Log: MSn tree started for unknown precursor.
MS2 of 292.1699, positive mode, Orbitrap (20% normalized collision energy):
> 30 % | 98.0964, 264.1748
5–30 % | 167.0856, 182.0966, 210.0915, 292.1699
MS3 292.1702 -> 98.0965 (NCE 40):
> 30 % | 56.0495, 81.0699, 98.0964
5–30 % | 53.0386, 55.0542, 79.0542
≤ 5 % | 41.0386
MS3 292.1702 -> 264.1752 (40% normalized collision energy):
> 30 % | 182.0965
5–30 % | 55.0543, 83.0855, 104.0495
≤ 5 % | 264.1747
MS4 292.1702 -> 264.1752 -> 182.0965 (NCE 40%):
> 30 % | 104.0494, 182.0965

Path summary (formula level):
C20H22NO+ -(C14H10O)-> C6H12N+
C20H22NO+ -(CO)-> C19H22N+ -(C6H10)-> C13H12N+
adduct: [M+H-H2O]+
formula: C20H23NO2
smiles: O=C(NC1CCCCC1)C(O)(c1ccccc1)c1ccccc1
name: Benzenamine, N-cyclohexyl-alpha-hydroxy-alpha-phenyl-
